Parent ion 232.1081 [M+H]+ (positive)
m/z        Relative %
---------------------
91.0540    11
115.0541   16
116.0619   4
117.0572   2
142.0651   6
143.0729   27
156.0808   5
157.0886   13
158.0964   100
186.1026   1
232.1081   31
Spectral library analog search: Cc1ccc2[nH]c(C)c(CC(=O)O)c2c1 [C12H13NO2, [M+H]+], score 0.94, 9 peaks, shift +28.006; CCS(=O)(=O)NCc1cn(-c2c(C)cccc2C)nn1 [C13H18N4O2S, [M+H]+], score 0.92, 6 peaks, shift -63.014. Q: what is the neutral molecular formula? C12H13N3O2. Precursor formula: C12H14N3O2+. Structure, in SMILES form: c1cc(C)ccc1-n1nnc(CC(=O)O)c1C. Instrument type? Orbitrap ID-X. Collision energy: NCE 20/30/60 merged.
